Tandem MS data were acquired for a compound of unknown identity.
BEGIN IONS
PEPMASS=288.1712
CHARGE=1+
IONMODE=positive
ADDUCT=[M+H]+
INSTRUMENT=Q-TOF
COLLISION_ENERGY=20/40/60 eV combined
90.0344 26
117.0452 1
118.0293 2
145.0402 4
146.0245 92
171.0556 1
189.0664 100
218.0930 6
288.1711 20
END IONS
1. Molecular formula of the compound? C16H21N3O2
2. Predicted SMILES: CC(CNc1nc2ccccc2c(=O)n1CCO)C1CC1
